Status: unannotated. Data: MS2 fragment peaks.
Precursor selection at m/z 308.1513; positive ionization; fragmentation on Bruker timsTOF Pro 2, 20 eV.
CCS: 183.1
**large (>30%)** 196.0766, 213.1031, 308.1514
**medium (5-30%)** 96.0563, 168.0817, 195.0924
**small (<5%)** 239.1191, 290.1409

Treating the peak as [M+H]+ leaves a neutral of 308.1513 - 1.0073 = 307.1440 Da.
Of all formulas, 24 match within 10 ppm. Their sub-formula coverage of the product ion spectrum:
C9H19ClFN9 +1.4 ppm, 94%
C17H17N5O +2.3 ppm, 100%
C9H21N7O3S +4.4 ppm, 100%
C12H17F4N5 +6.6 ppm, 93%
Coverage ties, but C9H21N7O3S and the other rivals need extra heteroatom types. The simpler C17H17N5O is right (+2.3 ppm; RDBE 12).
Annotated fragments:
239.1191 C15H15N2O+, loss of C2H3N3
213.1031 C13H13N2O+, loss of C4H5N3
196.0766 C13H10NO+, loss of C4H8N4
195.0924 C13H11N2+, loss of C4H7N3O
168.0817 C12H10N+, loss of C5H8N4O
96.0563 C4H6N3+, loss of C13H12N2O
Output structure Cc1ccc(-c2cncc(C(=O)NC(C)c3nc[nH]n3)c2)cc1, formula C17H17N5O.
